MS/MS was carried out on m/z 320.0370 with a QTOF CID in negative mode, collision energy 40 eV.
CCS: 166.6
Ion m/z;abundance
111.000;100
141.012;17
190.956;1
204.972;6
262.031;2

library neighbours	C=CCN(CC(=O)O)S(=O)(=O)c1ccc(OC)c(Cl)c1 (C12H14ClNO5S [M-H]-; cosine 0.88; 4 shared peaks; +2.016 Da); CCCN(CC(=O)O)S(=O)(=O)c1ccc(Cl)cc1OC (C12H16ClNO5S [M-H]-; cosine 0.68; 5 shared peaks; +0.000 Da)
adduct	[M-H]-
formula	C12H16ClNO5S
precursor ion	C12H15ClNO5S-
fragments	204.972 C7H6ClO3S-, 141.012 C7H6ClO-, 111.000 C6H4Cl-
smiles	CCCN(CC(=O)O)S(=O)(=O)c1cc(Cl)ccc1OC
